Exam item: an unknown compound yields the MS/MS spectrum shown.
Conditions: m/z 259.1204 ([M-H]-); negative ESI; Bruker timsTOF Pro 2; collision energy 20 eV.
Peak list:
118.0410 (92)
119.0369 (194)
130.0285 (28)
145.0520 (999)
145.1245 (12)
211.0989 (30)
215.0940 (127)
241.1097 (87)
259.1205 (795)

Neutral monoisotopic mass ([M-H]-): 259.1204 + 1.0073 = 260.1277 Da
For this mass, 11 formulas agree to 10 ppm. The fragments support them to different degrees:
C13H16N4O2 +1.3 ppm, 99%
C11H21N2O3P -5.0 ppm, 98%
C12H21ClN2O2 -5.7 ppm, 98%
C12H20O6 +6.5 ppm, 94%
The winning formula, C13H16N4O2, shows a +1.3 ppm deviation and RDBE 8.
Diagnostic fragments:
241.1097 C13H13N4O-, loss of water (H2O)
215.0940 C11H11N4O-, loss of C2H4O
145.0520 C7H5N4-, loss of C6H10O2
119.0369 C5H3N4-, loss of C8H12O2
118.0410 C6H4N3-, loss of C7H11NO2
Best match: N#Cc1cnc(NC2CC(O)C23CCOCC3)cn1 [C13H16N4O2]
Note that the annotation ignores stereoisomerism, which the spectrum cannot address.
